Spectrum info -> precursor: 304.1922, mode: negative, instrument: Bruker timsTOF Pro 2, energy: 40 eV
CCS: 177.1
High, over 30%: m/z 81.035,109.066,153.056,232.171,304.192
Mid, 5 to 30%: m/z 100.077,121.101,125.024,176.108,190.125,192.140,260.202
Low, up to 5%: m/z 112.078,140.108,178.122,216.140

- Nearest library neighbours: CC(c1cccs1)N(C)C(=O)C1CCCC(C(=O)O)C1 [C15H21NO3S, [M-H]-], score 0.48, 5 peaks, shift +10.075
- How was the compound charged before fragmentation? [M-H]-
- Formula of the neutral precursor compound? C18H27NO3
- Main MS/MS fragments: 232.171 C15H22NO-; 176.108 C11H14NO-; 153.056 C8H9O3-; 109.066 C7H9O-; 81.035 C5H5O-
- What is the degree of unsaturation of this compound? 6
- Assigned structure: O=C(O)CC1(CC(=O)N2CCCC3(CC=CCC3)C2)CCC1
